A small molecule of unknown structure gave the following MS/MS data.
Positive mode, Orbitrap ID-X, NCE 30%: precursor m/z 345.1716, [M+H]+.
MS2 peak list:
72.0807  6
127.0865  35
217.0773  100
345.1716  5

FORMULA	C18H21FN4O2
SMILES	Fc1ccc(-n2nc(C)c(C(=O)N3CC(=O)N(C)C(C)C3)c2C)cc1
